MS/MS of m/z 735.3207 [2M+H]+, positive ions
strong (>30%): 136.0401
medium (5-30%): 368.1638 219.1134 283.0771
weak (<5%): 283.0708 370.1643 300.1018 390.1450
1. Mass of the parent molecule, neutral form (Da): 367.1566
2. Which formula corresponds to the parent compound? C17H25N3O4S
3. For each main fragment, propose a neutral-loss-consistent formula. 368.1638 C17H26N3O4S+; 219.1134 C12H15N2O2+; 136.0401 C7H6NO2+
4. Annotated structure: COc1ccc(C(=O)N2CCCC(S(=O)(=O)NC3CCCC3)C2)cn1
5. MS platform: Bruker timsTOF Pro 2
6. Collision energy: 60 eV
7. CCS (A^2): 259.3
